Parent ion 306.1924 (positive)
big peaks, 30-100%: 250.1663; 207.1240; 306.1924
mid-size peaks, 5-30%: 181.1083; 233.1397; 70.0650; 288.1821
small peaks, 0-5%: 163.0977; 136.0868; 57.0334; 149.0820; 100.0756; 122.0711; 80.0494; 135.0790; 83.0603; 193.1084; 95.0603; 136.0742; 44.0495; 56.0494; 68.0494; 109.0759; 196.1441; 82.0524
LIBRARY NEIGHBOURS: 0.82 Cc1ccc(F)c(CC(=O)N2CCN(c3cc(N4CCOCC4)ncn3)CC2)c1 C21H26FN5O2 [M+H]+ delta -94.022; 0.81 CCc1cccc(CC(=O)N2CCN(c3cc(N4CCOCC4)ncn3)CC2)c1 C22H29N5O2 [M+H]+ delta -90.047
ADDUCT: [M+H]+
NEUTRAL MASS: 305.1852
FORMULA: C15H23N5O2
NEUTRAL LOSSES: H2O (water) to 288.1821
SMILES: C(=O)(CC)N1CCN(c2cc(N3CCOCC3)cnn2)CC1
INSTRUMENT: Orbitrap ID-X, MSn scans merged into one pseudo-MS2
COLLISION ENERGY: stepped or merged NCE 20/40/45/60
